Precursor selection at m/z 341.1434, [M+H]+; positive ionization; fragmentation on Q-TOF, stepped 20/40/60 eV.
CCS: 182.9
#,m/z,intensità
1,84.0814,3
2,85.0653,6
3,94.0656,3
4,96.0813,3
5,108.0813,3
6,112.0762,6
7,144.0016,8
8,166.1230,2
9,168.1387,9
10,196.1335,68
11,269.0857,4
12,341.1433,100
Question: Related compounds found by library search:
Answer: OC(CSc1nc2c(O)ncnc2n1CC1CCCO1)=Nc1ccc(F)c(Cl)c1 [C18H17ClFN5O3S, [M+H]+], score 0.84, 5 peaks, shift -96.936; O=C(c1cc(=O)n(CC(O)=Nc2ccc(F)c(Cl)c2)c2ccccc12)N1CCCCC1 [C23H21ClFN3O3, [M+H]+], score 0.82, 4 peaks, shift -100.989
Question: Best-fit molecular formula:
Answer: C17H22ClFN2O2
Question: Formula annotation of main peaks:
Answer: 196.1335 C11H18NO2+; 168.1387 C10H18NO+; 144.0016 C6H4ClFN+; 112.0762 C6H10NO+; 85.0653 C5H9O+
Question: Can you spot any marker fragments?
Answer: 84.0814 = tetrahydropyridinium (piperidine type)
Question: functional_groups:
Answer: amide; tertiary amine; benzene ring; piperidine; aryl fluoride; aryl chloride
Question: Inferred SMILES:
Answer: O=C(Nc1ccc(F)c(Cl)c1)C1CCN(CC2CCCO2)CC1
